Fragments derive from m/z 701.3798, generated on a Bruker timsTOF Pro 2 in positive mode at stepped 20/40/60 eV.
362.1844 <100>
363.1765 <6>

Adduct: [2M+Na]+
Neutral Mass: 339.1947
Formula: C20H25N3O2
Precursor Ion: C40H50N6NaO4+
Fragments: 362.1844 C20H25N3NaO2+
Rdbe: 10
